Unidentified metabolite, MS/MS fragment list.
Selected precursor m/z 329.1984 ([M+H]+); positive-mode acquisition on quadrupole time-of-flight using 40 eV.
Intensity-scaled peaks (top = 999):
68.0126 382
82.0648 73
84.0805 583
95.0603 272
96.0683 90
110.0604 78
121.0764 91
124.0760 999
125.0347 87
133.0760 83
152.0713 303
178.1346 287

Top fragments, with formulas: 178.1346 C10H16N3+; 152.0713 C8H10NO2+; 124.0760 C7H10NO+; 84.0805 C5H10N+; 68.0126 C3H2NO+
Suggest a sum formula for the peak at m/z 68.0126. C3H2NO+
What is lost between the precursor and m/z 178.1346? C8H9NO2
Formula: C18H24N4O2
What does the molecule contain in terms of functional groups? amide; aniline nitrogen; pyridine; piperidine
Structure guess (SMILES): CCC(C)c1cc(C(=O)N2CCC(Nc3cccnc3)CC2)on1
